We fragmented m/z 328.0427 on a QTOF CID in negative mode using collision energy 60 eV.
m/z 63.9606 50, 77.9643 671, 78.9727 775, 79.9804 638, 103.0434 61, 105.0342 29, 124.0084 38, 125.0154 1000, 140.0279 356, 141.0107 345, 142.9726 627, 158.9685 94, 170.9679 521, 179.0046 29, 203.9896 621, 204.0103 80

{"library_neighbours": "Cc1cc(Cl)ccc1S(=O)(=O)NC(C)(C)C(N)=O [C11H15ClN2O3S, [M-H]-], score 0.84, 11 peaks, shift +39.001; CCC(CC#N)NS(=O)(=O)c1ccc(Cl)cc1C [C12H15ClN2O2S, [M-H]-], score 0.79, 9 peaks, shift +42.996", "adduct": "[M-H]-", "candidate_formulas": "C12H15N3O4S2 (-1.3 ppm), C14H16ClNO4S (+3.4 ppm), C7H11Cl2F2N9 (+5.2 ppm), C10H12FN7OS2 (-8.8 ppm); 85 CHNOPSFCl formulas within 10 ppm", "formula": "C14H16ClNO4S", "smiles": "Cc1cc(Cl)ccc1S(=O)(=O)N1CC2CC1(C(=O)O)C2C"}
